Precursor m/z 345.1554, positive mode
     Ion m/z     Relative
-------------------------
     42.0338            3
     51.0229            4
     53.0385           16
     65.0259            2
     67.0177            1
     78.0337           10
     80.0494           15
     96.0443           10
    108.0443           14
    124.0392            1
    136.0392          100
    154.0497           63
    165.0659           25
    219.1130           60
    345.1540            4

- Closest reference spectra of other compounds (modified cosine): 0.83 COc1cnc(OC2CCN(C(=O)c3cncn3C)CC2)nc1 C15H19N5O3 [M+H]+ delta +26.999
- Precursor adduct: [M+H]+
- What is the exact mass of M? 344.1485
- Candidate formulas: C17H20N4O4 (-1.0 ppm), C9H22ClFN8O3 (-1.8 ppm), C10H17FN10O3 (+3.5 ppm), C16H23F2N2O2P (+4.7 ppm); 32 CHNOPSFCl formulas within 5 ppm
- What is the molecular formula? C17H20N4O4
- Hydrogen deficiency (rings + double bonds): 10
- Propose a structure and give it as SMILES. COc1nccnc1OC1CCCN(C(=O)c2cccn(C)c2=O)C1
- Which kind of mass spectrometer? Orbitrap ID-X, MSn scans merged into one pseudo-MS2
- Which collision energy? NCE 15/20/40/60 merged
